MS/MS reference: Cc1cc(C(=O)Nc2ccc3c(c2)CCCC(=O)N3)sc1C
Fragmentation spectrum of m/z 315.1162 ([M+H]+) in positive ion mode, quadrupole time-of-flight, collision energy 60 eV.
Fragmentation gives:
MZ	height
139.022	1.00
67.054	0.18
77.039	0.07
111.027	0.07
147.055	0.03
117.058	0.03
132.080	0.03
147.091	0.03
130.065	0.02
113.042	0.02
78.047	0.02
